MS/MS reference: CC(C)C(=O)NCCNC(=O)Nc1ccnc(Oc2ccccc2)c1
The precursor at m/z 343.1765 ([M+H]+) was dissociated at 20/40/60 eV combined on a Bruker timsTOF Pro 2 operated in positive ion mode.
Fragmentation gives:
77.0387	6	C6H5+
87.0552	2	C3H7N2O+
93.0450	4	C5H5N2+
114.0917	19	C6H12NO+
119.0246	7	C6H3N2O+
131.1183	21	C6H15N2O+
137.0351	7	C6H5N2O2+
185.0713	3	C11H9N2O+
187.0870	15	C11H11N2O+
213.0665	100	C12H9N2O2+
343.1767	3	C18H23N4O3+
